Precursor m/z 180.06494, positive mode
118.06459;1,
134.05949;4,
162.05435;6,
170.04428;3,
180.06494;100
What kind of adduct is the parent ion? [M+H]+. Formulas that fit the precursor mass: C4H10ClN5O (+1.5 ppm), C7H11F2NS (-2.0 ppm), C9H9NO3 (-3.2 ppm). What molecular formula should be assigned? C9H9NO3. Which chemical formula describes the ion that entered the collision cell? C9H10NO3+. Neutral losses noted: H2O (water) to 162.05435; CH2O2 (formic acid (or H2O + CO)) to 134.05949. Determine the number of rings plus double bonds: 6. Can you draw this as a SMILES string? O=C(O)c1cc(C2CC2)[nH]c(=O)c1. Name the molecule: 6-cyclopropyl-2-oxo-1,2-dihydropyridine-4-carboxylic acid. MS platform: Orbitrap ID-X. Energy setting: NCE 20%.
